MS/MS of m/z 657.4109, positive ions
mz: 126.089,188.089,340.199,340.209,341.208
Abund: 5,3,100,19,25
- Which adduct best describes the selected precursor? [2M+Na]+
- What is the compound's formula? C18H27N3O2
- MS2 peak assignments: 340.199 C18H27N3NaO2+
- Give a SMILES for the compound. CNC(=O)c1ccc(C)c(NC(=O)C(N)CC2CCCCC2)c1
- Instrument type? Bruker timsTOF Pro 2
- Which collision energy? 60 eV
- CCS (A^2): 257.0
